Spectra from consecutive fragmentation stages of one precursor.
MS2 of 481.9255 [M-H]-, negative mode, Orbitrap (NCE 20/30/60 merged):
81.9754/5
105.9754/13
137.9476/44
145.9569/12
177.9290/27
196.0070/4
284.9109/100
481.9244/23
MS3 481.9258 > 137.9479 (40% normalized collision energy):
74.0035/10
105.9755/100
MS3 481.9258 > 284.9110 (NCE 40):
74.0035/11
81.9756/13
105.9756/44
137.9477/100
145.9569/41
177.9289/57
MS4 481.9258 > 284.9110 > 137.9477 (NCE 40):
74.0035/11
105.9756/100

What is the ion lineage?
C18H10Cl2N3O3S3- -(C13H10Cl2N2O3S)-> C5NS2-
C18H10Cl2N3O3S3- -(C8H7NO3S)-> C10H3Cl2N2S2- -(C5H3Cl2N)-> C5NS2-
Give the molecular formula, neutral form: C18H11Cl2N3O3S3. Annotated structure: CS(=O)(=O)c1ccc(NC(=O)c2cc(C#N)c(Sc3c(Cl)cncc3Cl)s2)cc1.
